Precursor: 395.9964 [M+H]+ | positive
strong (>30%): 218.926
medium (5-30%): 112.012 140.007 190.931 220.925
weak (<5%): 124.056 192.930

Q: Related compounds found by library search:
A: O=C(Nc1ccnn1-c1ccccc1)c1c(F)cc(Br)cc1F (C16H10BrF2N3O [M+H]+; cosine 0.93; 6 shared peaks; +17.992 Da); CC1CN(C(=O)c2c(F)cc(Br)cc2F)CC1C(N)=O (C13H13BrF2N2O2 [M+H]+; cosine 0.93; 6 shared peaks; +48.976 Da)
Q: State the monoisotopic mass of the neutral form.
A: 394.9881
Q: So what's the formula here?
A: C16H9BrF3N3O
Q: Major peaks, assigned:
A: 218.926 C7H2BrF2O+
Q: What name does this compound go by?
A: 4-bromo-2,6-difluoro-N-[1-(3-fluorophenyl)-1H-pyrazol-5-yl]benzamide
Q: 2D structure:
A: O=C(Nc1ccnn1-c1cccc(F)c1)c1c(F)cc(Br)cc1F
Q: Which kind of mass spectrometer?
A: Bruker timsTOF Pro 2
Q: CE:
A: 60 eV
Q: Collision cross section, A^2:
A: 178.3
